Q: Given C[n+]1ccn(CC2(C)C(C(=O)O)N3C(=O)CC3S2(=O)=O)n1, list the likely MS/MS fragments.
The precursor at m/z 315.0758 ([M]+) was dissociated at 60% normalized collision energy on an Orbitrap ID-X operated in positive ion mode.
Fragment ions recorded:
strong (>30%): 84.0553 [C3H6N3+] 94.0648 99.0437 [C5H7O2+]
medium (5-30%): 43.0177 [C2H3O+] 68.0127 [C3H2NO+] 71.0488 [C4H7O+] 81.0332 [C5H5O+] 96.0804 122.0598 [C7H8NO+]
weak (<5%): 41.0385 [C3H5+] 53.0383 [C4H5+] 55.0540 [C4H7+] 67.0539 68.0491 [C4H6N+] 70.0648 79.0539 80.0491 81.0569 98.0360 182.0926 [C8H12N3O2+]
